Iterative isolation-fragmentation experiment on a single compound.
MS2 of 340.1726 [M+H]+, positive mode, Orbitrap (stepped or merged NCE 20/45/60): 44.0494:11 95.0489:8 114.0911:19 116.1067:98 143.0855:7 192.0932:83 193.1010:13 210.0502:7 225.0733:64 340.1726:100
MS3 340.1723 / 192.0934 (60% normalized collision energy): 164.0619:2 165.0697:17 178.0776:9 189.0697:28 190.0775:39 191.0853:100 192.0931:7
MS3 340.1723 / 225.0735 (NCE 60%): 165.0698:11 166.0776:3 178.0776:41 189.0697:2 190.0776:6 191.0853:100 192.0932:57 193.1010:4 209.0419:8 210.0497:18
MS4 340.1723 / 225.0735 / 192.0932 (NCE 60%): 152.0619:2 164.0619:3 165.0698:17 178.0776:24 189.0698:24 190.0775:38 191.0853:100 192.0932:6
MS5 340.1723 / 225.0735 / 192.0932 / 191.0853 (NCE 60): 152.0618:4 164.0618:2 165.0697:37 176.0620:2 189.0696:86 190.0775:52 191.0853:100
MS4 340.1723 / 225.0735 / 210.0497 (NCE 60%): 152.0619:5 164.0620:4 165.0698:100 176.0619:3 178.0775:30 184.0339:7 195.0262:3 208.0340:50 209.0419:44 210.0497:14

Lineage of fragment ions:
C21H26NOS+, minus C6H14NOS gives C15H12+
C21H26NOS+, minus C6H13NO gives C15H13S+, minus HS gives C15H12+, minus H gives C15H11+
C21H26NOS+, minus C6H13NO gives C15H13S+, minus CH3 gives C14H10S+
FORMULA: C21H25NOS
SMILES: Cc1ccc2c(c1)C(OC1CCN(C)CC1)c1ccccc1CS2
